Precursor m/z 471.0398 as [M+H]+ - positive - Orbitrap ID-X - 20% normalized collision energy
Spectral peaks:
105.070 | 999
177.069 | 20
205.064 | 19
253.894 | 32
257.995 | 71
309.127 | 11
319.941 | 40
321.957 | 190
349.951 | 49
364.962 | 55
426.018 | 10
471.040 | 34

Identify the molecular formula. C19H23BrN2O3S2. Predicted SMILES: Cc1ccccc1CNC(=O)C1(C)CCN(S(=O)(=O)c2ccc(Br)s2)CC1. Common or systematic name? 1-[(5-BROMOTHIOPHEN-2-YL)SULFONYL]-4-METHYL-N-[(2-METHYLPHENYL)METHYL]PIPERIDINE-4-CARBOXAMIDE.
